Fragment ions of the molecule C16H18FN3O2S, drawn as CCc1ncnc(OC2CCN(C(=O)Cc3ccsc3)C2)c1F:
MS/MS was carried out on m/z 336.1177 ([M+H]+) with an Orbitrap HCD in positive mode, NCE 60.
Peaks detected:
70.065,1.00 = C4H8N+
97.010,0.10 = C5H5S+
143.061,0.10 = C6H8FN2O+
149.029,0.06 = C8H7NS+
163.032,0.02
96.044,0.02 = C5H6NO+
